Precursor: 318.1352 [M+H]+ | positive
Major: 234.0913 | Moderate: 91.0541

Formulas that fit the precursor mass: C18H15N5O (+0.8 ppm), C14H20FNO6 (+1.4 ppm), C11H25Cl2N3O3 (+2.0 ppm); 23 CHNOPSFCl formulas within 5 ppm. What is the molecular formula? C18H15N5O. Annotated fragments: 234.0913 C16H12NO+; 91.0541 C7H7+. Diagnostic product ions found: 91.0541 = benzyl/tropylium. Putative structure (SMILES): O=C(Nc1ncn[nH]1)c1cn(Cc2ccccc2)c2ccccc12. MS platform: Orbitrap ID-X. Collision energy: 20% (normalized).
